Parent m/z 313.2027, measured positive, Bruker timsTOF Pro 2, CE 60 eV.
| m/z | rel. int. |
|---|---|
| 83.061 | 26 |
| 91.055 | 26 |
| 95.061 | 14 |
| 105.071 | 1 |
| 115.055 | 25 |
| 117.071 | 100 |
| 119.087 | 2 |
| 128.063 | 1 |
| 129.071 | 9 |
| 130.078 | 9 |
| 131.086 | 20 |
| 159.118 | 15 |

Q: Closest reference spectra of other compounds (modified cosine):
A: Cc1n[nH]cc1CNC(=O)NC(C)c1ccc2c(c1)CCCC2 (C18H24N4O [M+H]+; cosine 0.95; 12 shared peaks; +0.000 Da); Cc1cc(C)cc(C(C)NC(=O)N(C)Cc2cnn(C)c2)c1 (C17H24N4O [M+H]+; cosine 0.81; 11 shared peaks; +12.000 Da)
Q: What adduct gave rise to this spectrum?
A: [M+H]+
Q: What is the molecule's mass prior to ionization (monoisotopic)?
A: 312.1950
Q: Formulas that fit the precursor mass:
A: C18H24N4O (+1.3 ppm), C18H32S2 (+2.8 ppm), C8H25FN10S (-4.5 ppm), C13H30FN2O3P (-7.6 ppm); 21 CHNOPSFCl formulas within 10 ppm
Q: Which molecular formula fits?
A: C18H24N4O
Q: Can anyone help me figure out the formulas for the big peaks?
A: 131.086 C10H11+, 117.071 C9H9+, 115.055 C9H7+, 91.055 C7H7+, 83.061 C4H7N2+
Q: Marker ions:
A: 91.055 = benzyl/tropylium
Q: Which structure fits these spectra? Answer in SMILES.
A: CC(NC(=O)NCc1cnn(C)c1)c1ccc2c(c1)CCCC2
